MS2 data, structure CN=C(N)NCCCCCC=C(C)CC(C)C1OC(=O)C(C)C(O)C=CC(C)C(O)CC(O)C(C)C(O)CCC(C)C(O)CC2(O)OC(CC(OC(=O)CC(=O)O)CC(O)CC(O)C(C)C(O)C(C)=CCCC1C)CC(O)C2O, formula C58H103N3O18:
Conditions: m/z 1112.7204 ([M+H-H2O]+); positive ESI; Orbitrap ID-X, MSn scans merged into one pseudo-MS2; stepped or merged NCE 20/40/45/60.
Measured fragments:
strong, over 30%: 374.3531. medium, 5 to 30%: 57.0447; 67.0541; 81.0696; 86.0712; 87.0790; 93.0695; 95.0854; 100.0868; 107.0854; 109.1008; 196.1806. weak, up to 5%: 73.0635; 95.0491; 128.1181; 197.1889.
